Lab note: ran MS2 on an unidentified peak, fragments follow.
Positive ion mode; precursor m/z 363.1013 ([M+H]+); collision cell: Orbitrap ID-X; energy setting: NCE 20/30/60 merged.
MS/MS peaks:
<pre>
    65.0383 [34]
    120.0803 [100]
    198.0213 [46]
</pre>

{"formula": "C17H18N2O5S", "smiles": "CC(=O)Nc1ccc(S(=O)(=O)NC(Cc2ccccc2)C(=O)O)cc1"}
